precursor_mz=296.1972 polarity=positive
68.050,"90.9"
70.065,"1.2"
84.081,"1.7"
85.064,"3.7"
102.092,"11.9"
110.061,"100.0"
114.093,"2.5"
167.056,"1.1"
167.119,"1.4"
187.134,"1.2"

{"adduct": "[M+H]+", "formula": "C15H25N3O3", "smiles": "Cc1noc(C)c1CN(C)C(C)C(=O)NCC1CCCO1", "instrument": "Bruker timsTOF Pro 2", "collision_energy": "40 eV", "ccs": "173.1"}
